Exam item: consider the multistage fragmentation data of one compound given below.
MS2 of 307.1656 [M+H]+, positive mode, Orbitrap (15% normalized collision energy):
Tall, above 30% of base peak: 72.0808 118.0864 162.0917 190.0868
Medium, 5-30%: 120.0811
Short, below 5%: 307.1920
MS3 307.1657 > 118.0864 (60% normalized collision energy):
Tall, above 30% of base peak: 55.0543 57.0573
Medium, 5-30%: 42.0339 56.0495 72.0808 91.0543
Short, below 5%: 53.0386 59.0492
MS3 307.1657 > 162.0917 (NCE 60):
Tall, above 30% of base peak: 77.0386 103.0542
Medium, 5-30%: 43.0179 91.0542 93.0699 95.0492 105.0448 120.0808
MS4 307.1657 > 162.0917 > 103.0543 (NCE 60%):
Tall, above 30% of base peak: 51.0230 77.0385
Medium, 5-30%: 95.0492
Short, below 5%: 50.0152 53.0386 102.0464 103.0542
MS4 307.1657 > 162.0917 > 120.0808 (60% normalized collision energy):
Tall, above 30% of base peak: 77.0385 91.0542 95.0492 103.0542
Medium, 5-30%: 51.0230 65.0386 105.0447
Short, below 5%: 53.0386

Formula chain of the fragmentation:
C16H23N2O4+ -(C11H11NO2)-> C5H12NO2+
C16H23N2O4+ -(C6H11NO3)-> C10H12NO+ -(C2H5NO)-> C8H7+
C16H23N2O4+ -(C6H11NO3)-> C10H12NO+ -(C2H2O)-> C8H10N+
FORMULA: C16H22N2O4
NAME: acetyl-phenylalanylvaline
SMILES: CC(=O)NC(Cc1ccccc1)C(=O)NC(C(=O)O)C(C)C
